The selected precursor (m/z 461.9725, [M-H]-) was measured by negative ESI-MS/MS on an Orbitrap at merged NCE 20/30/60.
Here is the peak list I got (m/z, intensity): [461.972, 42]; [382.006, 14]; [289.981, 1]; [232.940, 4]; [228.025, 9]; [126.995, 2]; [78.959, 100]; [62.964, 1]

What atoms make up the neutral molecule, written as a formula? C15H9ClF6NO5P. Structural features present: amide, phosphate, benzene ring, trifluoromethyl, aryl chloride. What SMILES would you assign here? O=C(Nc1cc(C(F)(F)F)cc(C(F)(F)F)c1)c1cc(Cl)ccc1OP(=O)(O)O.
